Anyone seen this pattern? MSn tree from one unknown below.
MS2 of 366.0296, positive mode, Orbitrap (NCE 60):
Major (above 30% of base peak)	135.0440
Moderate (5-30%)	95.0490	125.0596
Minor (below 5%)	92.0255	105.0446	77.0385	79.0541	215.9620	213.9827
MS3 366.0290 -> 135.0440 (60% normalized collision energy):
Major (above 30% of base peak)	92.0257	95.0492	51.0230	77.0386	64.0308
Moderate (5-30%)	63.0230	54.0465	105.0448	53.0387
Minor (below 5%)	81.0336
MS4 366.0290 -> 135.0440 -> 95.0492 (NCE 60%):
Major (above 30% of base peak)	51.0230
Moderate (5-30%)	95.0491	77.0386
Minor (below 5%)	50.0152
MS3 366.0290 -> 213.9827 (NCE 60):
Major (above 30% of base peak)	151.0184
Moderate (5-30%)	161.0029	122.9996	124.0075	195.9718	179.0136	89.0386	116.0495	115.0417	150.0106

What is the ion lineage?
C17H14Cl2NO4+ -(C9H7Cl2NO2)-> C8H7O2+ -(C2O)-> C6H7O+
C17H14Cl2NO4+ -(C8H8O3)-> C9H6Cl2NO+
{"adduct": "[M+H]+", "formula": "C17H13Cl2NO4", "class": "Carbonyl compounds", "smiles": "COc1ccc(C(=O)CC2(O)C(=O)Nc3c(Cl)ccc(Cl)c32)cc1", "name": "YK-4-279"}
